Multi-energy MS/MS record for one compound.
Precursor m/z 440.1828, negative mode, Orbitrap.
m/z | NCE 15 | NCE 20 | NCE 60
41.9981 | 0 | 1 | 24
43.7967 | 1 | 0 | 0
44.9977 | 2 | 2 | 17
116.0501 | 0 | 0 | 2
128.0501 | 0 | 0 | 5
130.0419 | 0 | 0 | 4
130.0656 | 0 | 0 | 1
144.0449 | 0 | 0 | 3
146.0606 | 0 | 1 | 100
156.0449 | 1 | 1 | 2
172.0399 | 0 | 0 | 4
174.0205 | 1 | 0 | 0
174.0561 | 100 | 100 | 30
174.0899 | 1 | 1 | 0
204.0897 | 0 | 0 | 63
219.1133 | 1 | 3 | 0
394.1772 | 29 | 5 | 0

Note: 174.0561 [C10H8NO2-] is the top peak at low CE, replaced by 146.0606 [C9H8NO-] once the energy is high.
1. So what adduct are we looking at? [M+HCOO]-
2. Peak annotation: 394.1772 C22H24N3O4-, 204.0897 C11H12N2O2-, 174.0561 C10H8NO2-, 146.0606 C9H8NO-, 41.9981 CNO-
3. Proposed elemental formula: C22H25N3O4
4. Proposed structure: COc1ccc(C(=O)N2CCCC2)cc1NC(=O)NC1c2ccccc2CC1O
